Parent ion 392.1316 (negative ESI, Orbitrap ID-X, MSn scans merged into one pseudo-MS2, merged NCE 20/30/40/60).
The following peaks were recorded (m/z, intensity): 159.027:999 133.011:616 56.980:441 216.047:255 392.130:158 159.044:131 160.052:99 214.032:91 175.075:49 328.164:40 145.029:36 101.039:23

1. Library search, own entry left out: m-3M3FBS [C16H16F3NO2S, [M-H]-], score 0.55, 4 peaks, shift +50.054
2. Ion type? [M-H]-
3. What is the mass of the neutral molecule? 393.1399
4. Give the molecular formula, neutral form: C23H23NO3S
5. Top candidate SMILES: COc1ccc2c(c1)CCCC2(O)CNC(=O)c1ccc(-c2ccsc2)cc1
